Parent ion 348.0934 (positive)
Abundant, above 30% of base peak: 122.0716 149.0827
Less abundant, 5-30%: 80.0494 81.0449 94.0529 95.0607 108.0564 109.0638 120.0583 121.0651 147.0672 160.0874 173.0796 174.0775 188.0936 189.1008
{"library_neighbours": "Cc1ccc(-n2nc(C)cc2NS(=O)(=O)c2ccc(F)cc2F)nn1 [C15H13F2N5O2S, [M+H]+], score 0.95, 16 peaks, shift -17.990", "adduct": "[M+H]+", "candidate_formulas": "C15H14FN5O2S (+2.6 ppm), C11H19F2NO7S (+3.2 ppm), C19H16ClF2NO (-7.9 ppm); 86 CHNOPSFCl formulas within 10 ppm", "formula": "C15H14FN5O2S", "groups": "sulfonamide, benzene ring, pyrazole, aryl fluoride", "name": "4-fluoro-N-[3-methyl-1-(6-methylpyridazin-3-yl)-1H-pyrazol-5-yl]benzene-1-sulfonamide", "smiles": "O=S(=O)(Nc1cc(C)nn1-c1ccc(C)nn1)c1ccc(F)cc1", "instrument": "Bruker timsTOF Pro 2", "collision_energy": "60 eV", "ccs": "174.3"}
